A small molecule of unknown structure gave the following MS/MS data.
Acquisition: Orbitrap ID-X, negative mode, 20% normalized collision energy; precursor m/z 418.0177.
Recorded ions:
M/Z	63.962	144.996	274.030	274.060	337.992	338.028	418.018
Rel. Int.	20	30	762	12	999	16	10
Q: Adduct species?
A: [M-H]-
Q: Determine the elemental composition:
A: C16H18ClNO6S2
Q: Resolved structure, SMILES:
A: c1cc(OC)c(Cl)cc1S(=O)(=O)N1CCC(S(=O)(=O)Cc2ccco2)C1
Q: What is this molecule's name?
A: 1-((3-chloro-4-methoxyphenyl)sulfonyl)-3-((furan-2-ylmethyl)sulfonyl)pyrrolidine
